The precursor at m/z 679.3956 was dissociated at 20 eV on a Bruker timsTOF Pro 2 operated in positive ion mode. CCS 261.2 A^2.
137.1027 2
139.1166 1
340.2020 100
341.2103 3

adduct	[2M+H]+
formula	C20H25N3O2
fragments	340.2020 C20H26N3O2+
